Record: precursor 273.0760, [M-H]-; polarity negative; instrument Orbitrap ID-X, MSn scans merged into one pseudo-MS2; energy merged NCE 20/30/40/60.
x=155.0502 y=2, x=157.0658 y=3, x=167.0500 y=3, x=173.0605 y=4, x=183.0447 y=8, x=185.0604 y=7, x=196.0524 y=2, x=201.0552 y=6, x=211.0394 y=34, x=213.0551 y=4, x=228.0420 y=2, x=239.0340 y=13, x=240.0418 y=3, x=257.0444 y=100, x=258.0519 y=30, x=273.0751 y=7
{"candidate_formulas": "C9H15N4O4P (+0.7 ppm), C10H14F4O4 (+1.7 ppm), C15H14O5 (-3.1 ppm); 16 CHNOPSFCl formulas within 5 ppm", "formula": "C15H14O5", "class": "Phenylpropanoids and polyketides / Stilbenes", "np_class": "Shikimates and Phenylpropanoids / Stilbenoids", "name": "(E)-4-Methoxystilbene-3,3',5,5'-tetrol", "smiles": "COc1c(O)cc(C=Cc2cc(O)cc(O)c2)cc1O", "main_genus": "Yucca"}
